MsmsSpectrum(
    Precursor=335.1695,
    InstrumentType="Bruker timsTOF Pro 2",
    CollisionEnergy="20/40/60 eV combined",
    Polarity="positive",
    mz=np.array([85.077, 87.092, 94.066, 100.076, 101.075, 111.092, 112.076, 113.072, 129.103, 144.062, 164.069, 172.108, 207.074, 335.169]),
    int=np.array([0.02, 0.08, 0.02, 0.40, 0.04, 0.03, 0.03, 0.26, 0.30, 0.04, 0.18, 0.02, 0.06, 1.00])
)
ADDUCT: [M+H]+
CANDIDATE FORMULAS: C14H21F3N4O2 (+1.7 ppm), C13H26ClF3N2O2 (-3.8 ppm), C19H26O3S (+5.9 ppm); 38 CHNOPSFCl formulas within 10 ppm
FORMULA: C14H21F3N4O2
SMILES: CN1CCN(C(=O)NCC23CNCC2(C(F)(F)F)C3)CCC1=O
